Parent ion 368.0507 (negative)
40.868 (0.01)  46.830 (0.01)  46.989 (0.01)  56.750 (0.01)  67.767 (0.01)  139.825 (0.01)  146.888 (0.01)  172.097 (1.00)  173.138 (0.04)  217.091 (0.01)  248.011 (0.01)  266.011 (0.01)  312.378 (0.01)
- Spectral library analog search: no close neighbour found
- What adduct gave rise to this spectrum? [M-H]-
- Mass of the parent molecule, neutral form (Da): 369.0576
- Formula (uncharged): C16H20BrNO4
- Peak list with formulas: 172.097 C8H14NO3-
- Functional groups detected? carboxylic acid; amide; benzene ring; aryl bromide
- Give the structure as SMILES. O=C(O)CCN(C(=O)Cc1cccc(Br)c1)C1CCOCC1
- Name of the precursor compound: 3-[2-(3-bromophenyl)-N-(oxan-4-yl)acetamido]propanoic acid
- Instrument: Bruker timsTOF Pro 2
- CE: stepped 20/40/60 eV
- Collision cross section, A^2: 203.4
